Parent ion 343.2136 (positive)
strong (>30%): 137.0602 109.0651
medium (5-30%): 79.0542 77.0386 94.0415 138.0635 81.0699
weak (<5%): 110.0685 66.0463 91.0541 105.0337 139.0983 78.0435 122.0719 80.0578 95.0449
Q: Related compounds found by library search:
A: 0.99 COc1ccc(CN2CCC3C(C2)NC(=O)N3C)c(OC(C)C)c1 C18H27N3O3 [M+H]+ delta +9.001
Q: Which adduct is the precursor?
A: [M+H]+
Q: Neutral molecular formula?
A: C19H26N4O2
Q: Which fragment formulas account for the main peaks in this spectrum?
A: 137.0602 C8H9O2+; 109.0651 C7H9O+; 94.0415 C4H4N3+; 81.0699 C6H9+; 79.0542 C6H7+; 77.0386 C6H5+
Q: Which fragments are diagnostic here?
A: 77.0386 = phenyl
Q: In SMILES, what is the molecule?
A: COc1ccc(CNc2ccnc(N(C)C)n2)c(OC2CCCC2)c1
Q: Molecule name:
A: N4-{[2-(cyclopentyloxy)-4-methoxyphenyl]methyl}-N2,N2-dimethylpyrimidine-2,4-diamine
Q: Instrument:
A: Bruker timsTOF Pro 2
Q: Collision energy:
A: 60 eV
Q: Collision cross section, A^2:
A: 189.3
